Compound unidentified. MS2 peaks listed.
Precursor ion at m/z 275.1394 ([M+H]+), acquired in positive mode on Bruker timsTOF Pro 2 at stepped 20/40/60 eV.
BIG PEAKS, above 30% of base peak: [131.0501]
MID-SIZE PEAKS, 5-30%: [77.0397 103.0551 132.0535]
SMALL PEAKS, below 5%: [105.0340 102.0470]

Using [M+H]+, the arithmetic 275.1394 - 1.0073 gives 274.1321 Da for M.
Of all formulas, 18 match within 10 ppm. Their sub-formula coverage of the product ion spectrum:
C15H18N2O3 +1.4 ppm, 100%
C12H19FN2O4 -2.8 ppm, 99%
C8H15FN8O2 +7.0 ppm, 100%
Equal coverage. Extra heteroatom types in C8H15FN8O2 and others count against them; C15H18N2O3 stands (+1.4 ppm, RDBE 8).
Major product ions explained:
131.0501 C9H7O+, loss of C6H12N2O2
103.0551 C8H7+, loss of C7H12N2O3
77.0397 C6H5+, loss of C9H14N2O3; phenyl
With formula C15H18N2O3, the structure that explains the spectrum is CC1OCCN(Cc2cc3ccccc3o2)C1C(N)=O.
